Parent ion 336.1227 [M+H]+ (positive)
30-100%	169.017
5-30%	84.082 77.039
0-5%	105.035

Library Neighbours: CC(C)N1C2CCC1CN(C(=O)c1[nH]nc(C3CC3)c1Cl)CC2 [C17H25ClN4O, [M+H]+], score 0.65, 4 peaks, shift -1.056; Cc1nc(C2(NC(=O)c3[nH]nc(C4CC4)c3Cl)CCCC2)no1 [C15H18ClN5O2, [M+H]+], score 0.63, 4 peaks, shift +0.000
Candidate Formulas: C12H21N3O6S (+0.9 ppm), C10H21ClF3N5S (-1.2 ppm), C15H18ClN5O2 (+1.6 ppm), C15H17F4NO3 (+2.9 ppm), C8H20F2N5O5P (-4.7 ppm); 68 CHNOPSFCl formulas within 10 ppm
Formula: C15H18ClN5O2
Groups: amide; pyrazole; aryl chloride
Smiles: O=C(NC1CCCC1Oc1cn[nH]c1)c1[nH]nc(C2CC2)c1Cl
Instrument: Bruker timsTOF Pro 2
Collision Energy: 40 eV
Ccs: 179.5
